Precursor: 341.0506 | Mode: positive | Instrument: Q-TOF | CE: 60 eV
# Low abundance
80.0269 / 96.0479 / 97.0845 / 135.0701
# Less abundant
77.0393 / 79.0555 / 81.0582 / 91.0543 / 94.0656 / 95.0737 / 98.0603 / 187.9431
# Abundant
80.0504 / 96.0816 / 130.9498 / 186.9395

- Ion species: [M+H]+
- Which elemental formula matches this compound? C14H17BrN2O3
- Name: 5-bromo-N-[2-(3,5-dimethyl-1,2-oxazol-4-yl)propan-2-yl]-4-methylfuran-2-carboxamide
- Connectivity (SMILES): Cc1cc(C(=O)NC(C)(C)c2c(C)noc2C)oc1Br
